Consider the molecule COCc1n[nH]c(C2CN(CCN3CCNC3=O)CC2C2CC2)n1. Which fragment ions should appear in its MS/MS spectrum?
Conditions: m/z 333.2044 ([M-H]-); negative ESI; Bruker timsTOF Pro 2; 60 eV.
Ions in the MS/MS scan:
BEGIN PEAKS
    192.1117;11
    191.0965;13
    190.1002;14 = C10H12N3O-
    178.0986;6 = C9H12N3O-
    162.0754;6
    151.0736;8
    138.0676;100 = C6H8N3O-
    108.0546;10
    107.0365;11
    106.0393;17 = C5H4N3-
END PEAKS
